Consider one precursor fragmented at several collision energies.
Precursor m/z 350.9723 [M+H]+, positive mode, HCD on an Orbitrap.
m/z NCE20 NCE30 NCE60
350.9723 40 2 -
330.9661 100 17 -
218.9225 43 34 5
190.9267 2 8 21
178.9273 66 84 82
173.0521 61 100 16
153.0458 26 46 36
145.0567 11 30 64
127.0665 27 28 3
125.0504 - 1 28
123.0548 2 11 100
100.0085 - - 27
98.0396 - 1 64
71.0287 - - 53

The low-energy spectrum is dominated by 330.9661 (C10H9BrFN4OS+), the high-energy spectrum by 123.0548 (C6H7N2O+).
{"fragments": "330.9661 C10H9BrFN4OS+; 218.9225 C5H4BrN2OS+; 190.9267 C4H4BrN2S+; 178.9273 C3H4BrN2S+; 173.0521 C7H7F2N2O+; 153.0458 C7H6FN2O+; 145.0567 C6H7F2N2+; 127.0665 C6H8FN2+", "formula": "C10H9BrF2N4OS", "smiles": "n1(CC(=O)Nc2ncc(Br)s2)nc(C(F)F)cc1C"}
